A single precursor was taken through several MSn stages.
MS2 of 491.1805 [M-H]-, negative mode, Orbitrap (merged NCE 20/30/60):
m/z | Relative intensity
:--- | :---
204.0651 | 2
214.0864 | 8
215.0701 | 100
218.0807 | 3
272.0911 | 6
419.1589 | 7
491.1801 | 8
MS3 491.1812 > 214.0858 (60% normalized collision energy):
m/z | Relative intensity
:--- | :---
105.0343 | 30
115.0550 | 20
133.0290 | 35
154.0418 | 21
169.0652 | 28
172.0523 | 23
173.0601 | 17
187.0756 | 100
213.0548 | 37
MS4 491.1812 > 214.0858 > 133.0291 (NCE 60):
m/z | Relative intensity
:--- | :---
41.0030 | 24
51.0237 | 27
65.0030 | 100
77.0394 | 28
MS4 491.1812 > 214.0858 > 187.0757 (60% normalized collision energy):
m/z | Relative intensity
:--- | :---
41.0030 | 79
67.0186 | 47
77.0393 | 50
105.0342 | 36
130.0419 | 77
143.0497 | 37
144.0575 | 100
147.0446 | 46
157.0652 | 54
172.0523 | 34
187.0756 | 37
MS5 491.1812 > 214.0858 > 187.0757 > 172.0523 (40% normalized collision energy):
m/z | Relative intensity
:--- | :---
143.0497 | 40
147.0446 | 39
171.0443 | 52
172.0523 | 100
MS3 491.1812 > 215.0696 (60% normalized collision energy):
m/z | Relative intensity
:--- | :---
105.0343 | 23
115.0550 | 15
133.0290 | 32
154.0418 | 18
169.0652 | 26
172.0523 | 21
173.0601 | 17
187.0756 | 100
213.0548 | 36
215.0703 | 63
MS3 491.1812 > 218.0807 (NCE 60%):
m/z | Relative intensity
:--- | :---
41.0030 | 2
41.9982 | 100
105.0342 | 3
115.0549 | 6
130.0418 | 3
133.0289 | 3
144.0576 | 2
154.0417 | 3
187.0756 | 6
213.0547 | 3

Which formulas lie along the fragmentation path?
C27H27N2O7- -(C14H15NO5)-> C13H12NO2- -(CHN)-> C12H11O2- -(CH3)-> C11H8O2-
C27H27N2O7- -(C15H15NO4)-> C12H12NO3-
- Top-ranked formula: C27H28N2O7
- Give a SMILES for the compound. O(CC(=O)NC(Cc1ccccc1)C(=O)NCCC(=O)O)c1cc(C)cc2oc(=O)c3c(c12)CCC3
- Which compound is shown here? EiM07-17368
